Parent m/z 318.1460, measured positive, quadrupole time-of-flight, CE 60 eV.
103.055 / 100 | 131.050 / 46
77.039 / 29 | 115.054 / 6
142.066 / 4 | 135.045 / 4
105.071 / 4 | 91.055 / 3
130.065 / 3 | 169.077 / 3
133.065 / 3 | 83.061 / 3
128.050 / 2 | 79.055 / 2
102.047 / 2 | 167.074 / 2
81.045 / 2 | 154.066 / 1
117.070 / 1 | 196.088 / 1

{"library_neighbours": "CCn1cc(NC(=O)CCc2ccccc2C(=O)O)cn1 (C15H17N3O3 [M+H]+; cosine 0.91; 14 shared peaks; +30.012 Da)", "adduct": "[M+H]+", "candidate_formulas": "C13H20FN3O5 (+0.1 ppm), C16H19N3O4 (+3.7 ppm), C14H21F2N3OS (+4.4 ppm); 41 CHNOPSFCl formulas within 10 ppm", "formula": "C16H19N3O4", "smiles": "COCCn1cc(NC(=O)CCc2ccccc2C(=O)O)cn1", "name": "2-(2-{[1-(2-methoxyethyl)-1H-pyrazol-4-yl]carbamoyl}ethyl)benzoic acid"}
